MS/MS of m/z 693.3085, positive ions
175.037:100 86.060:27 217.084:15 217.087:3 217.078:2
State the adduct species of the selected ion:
[2M+H]+
Monoisotopic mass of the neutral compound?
346.1504
Which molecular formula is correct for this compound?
C16H21F3N2O3
What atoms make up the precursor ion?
C32H43F6N4O6+
Give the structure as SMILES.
CC(C)Oc1ccc(CNC(=O)C2COCCN2)c(C(F)(F)F)c1
Which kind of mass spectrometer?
Bruker timsTOF Pro 2
Collision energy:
60 eV
Collision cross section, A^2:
252.6
